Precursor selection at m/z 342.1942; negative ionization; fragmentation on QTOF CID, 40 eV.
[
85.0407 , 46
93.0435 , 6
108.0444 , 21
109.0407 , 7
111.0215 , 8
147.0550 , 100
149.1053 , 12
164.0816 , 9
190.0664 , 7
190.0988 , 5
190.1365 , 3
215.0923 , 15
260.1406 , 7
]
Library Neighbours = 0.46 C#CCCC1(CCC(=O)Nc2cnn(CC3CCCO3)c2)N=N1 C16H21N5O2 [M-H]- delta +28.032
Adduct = [M-H]-
Formula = C18H25N5O2
Precursor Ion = C18H24N5O2-
Fragments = 260.1406 C14H18N3O2-, 190.1365 C11H16N3-, 190.0988 C10H12N3O-, 164.0816 C8H10N3O-, 147.0550 C8H7N2O-, 109.0407 C5H5N2O-, 108.0444 C6H6NO-
Groups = amide; alkyne
Smiles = C#CCCC1(CCC(=O)NC(C)c2nc(C3CCCCC3)no2)N=N1
